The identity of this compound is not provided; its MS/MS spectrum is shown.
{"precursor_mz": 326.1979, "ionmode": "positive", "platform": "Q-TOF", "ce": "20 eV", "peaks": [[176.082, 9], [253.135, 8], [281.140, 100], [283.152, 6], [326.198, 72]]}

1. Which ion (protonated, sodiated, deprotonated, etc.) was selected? [M+H]+
2. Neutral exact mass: 325.1903
3. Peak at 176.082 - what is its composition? C9H10N3O+
4. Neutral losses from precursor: C2H7N (dimethylamine or ethylamine) to 281.140
5. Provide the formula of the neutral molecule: C18H23N5O
6. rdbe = 10
7. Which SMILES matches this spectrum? CN(C)Cc1cccc(NC(=O)c2ccc(N3CCCC3)nn2)c1
